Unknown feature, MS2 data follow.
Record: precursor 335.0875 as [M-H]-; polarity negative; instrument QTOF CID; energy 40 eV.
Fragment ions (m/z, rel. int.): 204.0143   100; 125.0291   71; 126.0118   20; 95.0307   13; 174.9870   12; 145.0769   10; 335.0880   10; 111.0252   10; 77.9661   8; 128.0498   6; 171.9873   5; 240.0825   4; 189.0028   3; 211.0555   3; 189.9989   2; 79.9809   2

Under [M-H]-, neutral M equals 335.0875 + 1.0073 = 336.0948 Da.
formula_candidates=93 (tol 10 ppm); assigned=C16H17FN2O3S; error=+1.1 ppm; rdbe=9
Main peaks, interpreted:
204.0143 C7H7FNO3S-, loss of C9H9N
174.9870 C6H4FO3S-, loss of C10H12N2
145.0769 C9H9N2-, loss of C7H7FO3S
111.0252 C6H4FO-, loss of C10H12N2O2S
95.0307 C6H4F-, loss of C10H12N2O3S
Annotated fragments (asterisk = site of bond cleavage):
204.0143 *NS(=O)(=O)c1cc(F)ccc1OC
174.9870 *Oc1ccc(F)cc1S(*)(=O)=O
145.0769 *NC1Cc2ccccc2C1N
111.0252 *Oc1ccc(F)cc1*
Candidate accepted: COc1ccc(F)cc1S(=O)(=O)NC1Cc2ccccc2C1N, C16H17FN2O3S.
